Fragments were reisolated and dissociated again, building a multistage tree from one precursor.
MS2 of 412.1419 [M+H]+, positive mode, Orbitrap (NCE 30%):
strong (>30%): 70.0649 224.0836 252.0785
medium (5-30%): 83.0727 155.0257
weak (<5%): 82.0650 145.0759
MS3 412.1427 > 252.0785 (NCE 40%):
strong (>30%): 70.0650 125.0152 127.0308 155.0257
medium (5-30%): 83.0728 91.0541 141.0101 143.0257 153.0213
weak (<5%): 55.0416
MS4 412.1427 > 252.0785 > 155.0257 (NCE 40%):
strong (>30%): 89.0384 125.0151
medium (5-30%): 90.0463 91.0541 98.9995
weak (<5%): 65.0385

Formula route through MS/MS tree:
C22H23ClN3O3+ -(C9H8N2O)-> C13H15ClNO2+ -(C5H7NO)-> C8H8ClO+
Formula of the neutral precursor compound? C22H22ClN3O3
Predicted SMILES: Cc1cccc(-c2noc(C3CCCN3C(=O)COc3ccc(Cl)cc3C)n2)c1
Identify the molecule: 2-(4-CHLORO-2-METHYLPHENOXY)-1-{2-[3-(3-METHYLPHENYL)-1,2,4-OXADIAZOL-5-YL]PYRROLIDIN-1-YL}ETHAN-1-ONE
